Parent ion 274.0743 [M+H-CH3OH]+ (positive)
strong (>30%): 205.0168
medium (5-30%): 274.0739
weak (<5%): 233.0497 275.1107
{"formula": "C15H16ClN3O2", "fragments": "205.0168 C10H6ClN2O+", "smiles": "COCC1(NC(=O)c2ccn(-c3ccc(Cl)cc3)n2)CC1", "instrument": "Bruker timsTOF Pro 2", "collision_energy": "20 eV", "ccs": "164.7"}
